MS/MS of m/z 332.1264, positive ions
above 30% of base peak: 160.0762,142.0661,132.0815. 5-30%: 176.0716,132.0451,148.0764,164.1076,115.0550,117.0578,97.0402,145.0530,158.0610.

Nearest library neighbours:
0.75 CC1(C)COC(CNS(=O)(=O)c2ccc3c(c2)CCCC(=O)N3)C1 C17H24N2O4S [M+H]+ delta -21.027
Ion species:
[M+H]+
What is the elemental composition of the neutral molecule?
C16H17N3O5
Rings/DBs:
10
Which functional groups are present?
carboxylic acid; amide; methoxy; benzene ring; pyrimidine
Proposed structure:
COC(C)(C(=O)O)C(=O)Nc1cccc(Cn2cccnc2=O)c1
Instrument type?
Bruker timsTOF Pro 2
Collision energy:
40 eV
CCS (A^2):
182.4
